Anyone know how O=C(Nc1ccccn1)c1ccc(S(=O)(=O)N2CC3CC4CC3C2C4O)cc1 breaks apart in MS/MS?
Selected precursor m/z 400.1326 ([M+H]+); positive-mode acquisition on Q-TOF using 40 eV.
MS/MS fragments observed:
High (30-100%): 197.071 [C12H9N2O+]	213.066	242.118	261.034	306.080 [C15H16NO4S+]	382.123 [C20H20N3O3S+]
Mid (5-30%): 78.035 [C5H4N+]	105.034 [C7H5O+]	233.039	328.076 [C16H14N3O3S+]	400.134 [C20H22N3O4S+]
